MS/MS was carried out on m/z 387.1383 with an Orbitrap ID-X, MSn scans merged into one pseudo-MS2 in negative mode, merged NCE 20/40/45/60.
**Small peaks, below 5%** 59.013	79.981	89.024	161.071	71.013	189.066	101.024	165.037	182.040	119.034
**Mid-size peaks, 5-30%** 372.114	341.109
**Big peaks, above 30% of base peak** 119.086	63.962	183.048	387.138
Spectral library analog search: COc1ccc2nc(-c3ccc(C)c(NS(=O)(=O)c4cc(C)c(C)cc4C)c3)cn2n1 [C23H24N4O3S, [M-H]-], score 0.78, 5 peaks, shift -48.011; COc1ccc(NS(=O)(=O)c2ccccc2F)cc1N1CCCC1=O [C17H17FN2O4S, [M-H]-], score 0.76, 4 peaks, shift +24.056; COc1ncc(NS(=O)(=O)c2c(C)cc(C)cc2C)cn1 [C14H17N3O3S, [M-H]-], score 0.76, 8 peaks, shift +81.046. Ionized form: [M-H]-. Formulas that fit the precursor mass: C20H24N2O4S (-0.3 ppm), C20H30ClFS2 (-1.5 ppm), C19H22FN4O2P (-2.2 ppm), C13H21F5N6S (-3.3 ppm); 67 CHNOPSFCl formulas within 5 ppm. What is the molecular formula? C20H24N2O4S. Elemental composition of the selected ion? C20H23N2O4S-. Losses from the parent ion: CH3 (a methyl radical) to 372.114. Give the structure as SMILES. COc1ccc(NS(=O)(=O)c2c(C)cc(C)cc2C)cc1N1CCCC1=O.
